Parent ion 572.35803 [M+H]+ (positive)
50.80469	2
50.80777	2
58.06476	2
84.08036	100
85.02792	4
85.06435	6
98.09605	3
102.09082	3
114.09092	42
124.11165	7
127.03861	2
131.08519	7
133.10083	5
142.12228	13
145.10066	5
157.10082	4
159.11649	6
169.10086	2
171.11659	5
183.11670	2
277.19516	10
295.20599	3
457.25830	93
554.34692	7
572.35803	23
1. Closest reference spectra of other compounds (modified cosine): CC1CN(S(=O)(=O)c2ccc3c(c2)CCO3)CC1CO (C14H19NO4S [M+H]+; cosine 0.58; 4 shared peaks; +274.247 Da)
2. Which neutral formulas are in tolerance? C33H49NO7 (-0.3 ppm), C24H46ClF4N9 (+1.2 ppm), C25H50FN3O10 (+4.8 ppm); 83 CHNOPSFCl formulas within 5 ppm
3. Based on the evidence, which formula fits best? C33H49NO7
4. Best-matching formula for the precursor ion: C33H50NO7+
5. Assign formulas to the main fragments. 457.25830 C27H37O6+; 277.19516 C21H25+; 142.12228 C8H16NO+; 114.09092 C6H12NO+; 84.08036 C5H10N+
6. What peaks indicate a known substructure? 84.08036 = tetrahydropyridinium (piperidine type)
7. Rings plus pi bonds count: 10
8. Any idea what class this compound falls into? Benzenoids / Fluorenes
9. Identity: Veratrosine
10. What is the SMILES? c1(C)c(C(C)C2NCC(C)CC2O)ccc2c1CC1C2CC=C2CC(OC3OC(CO)C(O)C(O)C3O)CCC21C
11. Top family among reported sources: Melanthiaceae
12. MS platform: Orbitrap ID-X
13. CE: NCE 45%
